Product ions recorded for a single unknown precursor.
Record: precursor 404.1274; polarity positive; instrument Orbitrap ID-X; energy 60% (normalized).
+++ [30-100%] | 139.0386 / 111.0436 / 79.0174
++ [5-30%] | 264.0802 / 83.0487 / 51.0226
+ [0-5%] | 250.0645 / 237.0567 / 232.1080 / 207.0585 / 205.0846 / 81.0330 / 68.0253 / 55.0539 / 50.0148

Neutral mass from [M+H]+: 404.1274 - 1.0073 = 403.1201 Da.
Mass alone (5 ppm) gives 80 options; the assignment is C19H21N3O5S, error -0.2 ppm, RDBE 11.
Main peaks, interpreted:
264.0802 C12H14N3O2S+, loss of C7H8O3
139.0386 C7H7O3+, loss of C12H15N3O2S
111.0436 C6H7O2+, loss of C13H15N3O3S
83.0487 C5H7O+, loss of C14H15N3O4S
79.0174 C5H3O+, loss of C14H19N3O4S
51.0226 C4H3+, loss of C15H19N3O5S
Record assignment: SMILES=CCCc1cnc2c(c1SCc1ccc(C(=O)OC)o1)c(=O)n(C)c(=O)n2C; formula=C19H21N3O5S
